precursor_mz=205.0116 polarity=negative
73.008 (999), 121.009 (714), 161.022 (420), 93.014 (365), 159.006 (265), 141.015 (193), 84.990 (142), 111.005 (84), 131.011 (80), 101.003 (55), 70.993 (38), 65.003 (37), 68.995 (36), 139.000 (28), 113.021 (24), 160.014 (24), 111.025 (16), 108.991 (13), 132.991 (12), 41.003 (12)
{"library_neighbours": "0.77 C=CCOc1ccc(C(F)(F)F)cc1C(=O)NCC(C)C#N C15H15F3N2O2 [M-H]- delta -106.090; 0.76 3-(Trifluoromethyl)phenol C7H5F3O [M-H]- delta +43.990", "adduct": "[M-H]-", "candidate_formulas": "C5H10Cl2F2N2 (-0.2 ppm), C6H2N6O3 (+0.2 ppm), C8H5F3O3 (-1.0 ppm), C6H10N2O2S2 (+2.5 ppm), C11H4F2O2 (+4.6 ppm); 6 CHNOPSFCl formulas within 5 ppm", "formula": "C8H5F3O3", "fragments": "161.022 C7H4F3O-, 121.009 C7H2FO-, 73.008 C6H-", "neutral_losses": "CO2 (carbon dioxide) to 161.022", "groups": "carboxylic acid; phenol; benzene ring; trifluoromethyl", "smiles": "O=C(O)c1cc(O)cc(C(F)(F)F)c1", "instrument": "Orbitrap ID-X", "collision_energy": "NCE 60%"}
